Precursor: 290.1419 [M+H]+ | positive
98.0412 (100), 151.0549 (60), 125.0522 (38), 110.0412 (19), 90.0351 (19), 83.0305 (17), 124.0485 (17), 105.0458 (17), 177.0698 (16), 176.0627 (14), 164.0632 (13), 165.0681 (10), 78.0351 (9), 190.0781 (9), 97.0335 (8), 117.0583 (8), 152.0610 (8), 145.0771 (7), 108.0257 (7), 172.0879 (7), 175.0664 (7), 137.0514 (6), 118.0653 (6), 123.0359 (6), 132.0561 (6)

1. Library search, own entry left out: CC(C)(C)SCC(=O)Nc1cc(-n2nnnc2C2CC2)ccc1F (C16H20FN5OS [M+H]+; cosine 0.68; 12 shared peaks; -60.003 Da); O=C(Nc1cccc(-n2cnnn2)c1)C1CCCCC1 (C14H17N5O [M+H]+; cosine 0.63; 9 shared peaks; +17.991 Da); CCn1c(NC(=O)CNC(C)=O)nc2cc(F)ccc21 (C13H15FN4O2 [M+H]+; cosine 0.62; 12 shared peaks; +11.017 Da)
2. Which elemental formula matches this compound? C14H16FN5O
3. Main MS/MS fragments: 151.0549 C9H8FO+; 110.0412 C6H5FN+; 108.0257 C6H3FN+
4. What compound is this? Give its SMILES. CC(C)C(=O)Nc1cc(-n2nnnc2C2CC2)ccc1F
5. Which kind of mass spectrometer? Bruker timsTOF Pro 2
6. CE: 60 eV
7. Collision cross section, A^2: 169.8
